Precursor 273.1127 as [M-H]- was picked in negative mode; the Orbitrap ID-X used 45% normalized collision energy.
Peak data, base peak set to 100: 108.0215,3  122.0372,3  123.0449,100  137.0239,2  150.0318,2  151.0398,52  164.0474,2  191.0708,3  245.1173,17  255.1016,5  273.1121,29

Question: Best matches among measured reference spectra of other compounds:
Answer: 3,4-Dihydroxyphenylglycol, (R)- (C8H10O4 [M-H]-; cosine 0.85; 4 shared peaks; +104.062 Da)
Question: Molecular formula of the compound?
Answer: C16H18O4
Question: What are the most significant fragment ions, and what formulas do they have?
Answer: 255.1016 C16H15O3-, 245.1173 C15H17O3-, 191.0708 C11H11O3-, 151.0398 C8H7O3-, 123.0449 C7H7O2-, 108.0215 C6H4O2-
Question: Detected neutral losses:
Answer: H2O (water) to 255.1016, CO (carbon monoxide) to 245.1173
Question: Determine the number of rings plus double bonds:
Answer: 8
Question: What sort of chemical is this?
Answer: Organooxygen compounds / Carbonyl compounds
Question: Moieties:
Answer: ketone
Question: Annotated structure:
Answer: CC1=C(O)C(=O)C23CC(=O)CCC2C=CC(C)C3C1=O
